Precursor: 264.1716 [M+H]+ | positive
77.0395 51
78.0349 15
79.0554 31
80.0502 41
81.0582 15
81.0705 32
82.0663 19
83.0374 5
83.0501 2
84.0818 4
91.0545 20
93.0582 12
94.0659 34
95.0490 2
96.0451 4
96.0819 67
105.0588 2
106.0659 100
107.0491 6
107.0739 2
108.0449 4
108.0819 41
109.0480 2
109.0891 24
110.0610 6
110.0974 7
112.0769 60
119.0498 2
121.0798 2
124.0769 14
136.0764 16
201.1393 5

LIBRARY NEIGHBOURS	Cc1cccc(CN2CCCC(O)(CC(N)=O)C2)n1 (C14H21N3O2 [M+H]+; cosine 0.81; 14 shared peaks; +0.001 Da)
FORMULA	C14H21N3O2
RDBE	6
SMILES	NC(=O)CC1(O)CCCN(CCc2ccncc2)C1
NAME	2-{3-hydroxy-1-[2-(pyridin-4-yl)ethyl]piperidin-3-yl}acetamide
INSTRUMENT	Bruker timsTOF Pro 2
COLLISION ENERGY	60 eV
